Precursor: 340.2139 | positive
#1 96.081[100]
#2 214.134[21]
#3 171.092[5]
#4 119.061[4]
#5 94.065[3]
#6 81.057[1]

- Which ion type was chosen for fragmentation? [M+H]+
- Which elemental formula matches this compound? C19H25N5O
- Which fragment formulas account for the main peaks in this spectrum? 214.134 C13H16N3+, 171.092 C11H11N2+, 96.081 C6H10N+
- Tentative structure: CCCCc1noc(CN2CCC(c3nc4ccccc4[nH]3)CC2)n1
- Instrument: Bruker timsTOF Pro 2
- Which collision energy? 40 eV
- CCS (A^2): 183.3
